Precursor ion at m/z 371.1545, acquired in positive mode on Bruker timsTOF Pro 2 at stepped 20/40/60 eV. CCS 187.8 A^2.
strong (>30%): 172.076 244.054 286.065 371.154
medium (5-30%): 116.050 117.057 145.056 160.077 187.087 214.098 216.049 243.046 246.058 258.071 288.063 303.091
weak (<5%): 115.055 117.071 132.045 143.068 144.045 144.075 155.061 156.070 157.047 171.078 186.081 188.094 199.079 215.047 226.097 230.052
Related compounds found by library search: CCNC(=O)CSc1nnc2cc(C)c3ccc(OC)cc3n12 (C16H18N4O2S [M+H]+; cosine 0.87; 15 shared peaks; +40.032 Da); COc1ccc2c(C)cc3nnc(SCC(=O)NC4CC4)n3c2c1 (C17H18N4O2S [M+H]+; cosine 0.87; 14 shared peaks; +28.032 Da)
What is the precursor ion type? [M+H]+
Which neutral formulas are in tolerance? C14H25F2N2O5P (+0.8 ppm), C19H22N4O2S (+2.4 ppm), C16H24Cl2N6 (+8.8 ppm), C19H27FO2S2 (+9.7 ppm); 90 CHNOPSFCl formulas within 10 ppm
Formula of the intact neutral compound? C19H22N4O2S
Main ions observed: 303.091 C14H15N4O2S+, 286.065 C14H12N3O2S+, 258.071 C13H12N3OS+, 244.054 C12H10N3OS+, 214.098 C12H12N3O+
Structure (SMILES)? COc1ccc2c(C)cc3nnc(SCC(=O)NC(C)C4CC4)n3c2c1
